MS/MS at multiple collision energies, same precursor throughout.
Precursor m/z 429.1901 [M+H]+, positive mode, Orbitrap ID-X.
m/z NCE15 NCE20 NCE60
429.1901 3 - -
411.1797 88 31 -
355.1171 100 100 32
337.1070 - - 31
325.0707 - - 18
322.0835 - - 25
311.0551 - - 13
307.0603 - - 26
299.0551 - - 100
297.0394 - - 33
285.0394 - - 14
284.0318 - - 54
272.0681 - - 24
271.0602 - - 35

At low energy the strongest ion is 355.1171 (C20H19O6+), but at high energy 299.0551 (C16H11O6+) outgrows it.
{"fragments": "411.1797 C24H27O6+; 355.1171 C20H19O6+; 337.1070 C20H17O5+; 325.0707 C18H13O6+; 322.0835 C19H14O5+; 311.0551 C17H11O6+; 307.0603 C18H11O5+; 299.0551 C16H11O6+", "formula": "C24H28O7", "np_class": "Shikimates and Phenylpropanoids; Xanthones", "smiles": "COc1c(O)cc2oc3cc(O)c(CCC(C)(C)O)c(O)c3c(=O)c2c1CC=C(C)C", "name": "Cratoxylone", "main_genus": "Garcinia"}
